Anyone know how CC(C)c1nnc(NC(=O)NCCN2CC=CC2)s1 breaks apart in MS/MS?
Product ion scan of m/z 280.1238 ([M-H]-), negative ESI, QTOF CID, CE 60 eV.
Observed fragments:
m/z  rel_int  Annotation
72.9863  1000
142.0439  213  C5H8N3S-
102.0379  92
